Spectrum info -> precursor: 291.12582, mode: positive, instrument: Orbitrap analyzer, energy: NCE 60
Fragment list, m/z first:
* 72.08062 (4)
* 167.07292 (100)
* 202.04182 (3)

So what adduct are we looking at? [M+H]+. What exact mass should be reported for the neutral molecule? 290.1186. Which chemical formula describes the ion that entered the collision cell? C16H20ClN2O+. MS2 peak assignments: 167.07292 C12H9N+, 72.08062 C4H10N+. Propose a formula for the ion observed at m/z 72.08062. C4H10N+. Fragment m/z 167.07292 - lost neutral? C4H11ClNO. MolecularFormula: C16H19ClN2O. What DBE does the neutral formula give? 8. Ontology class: Benzenoids > Benzene and substituted derivatives > Benzylethers. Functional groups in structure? tertiary amine, benzene ring, pyridine, aryl chloride. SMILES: c1cc(Cl)ccc1C(OCCN(C)C)c1ccccn1. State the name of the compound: carbinoxamine.
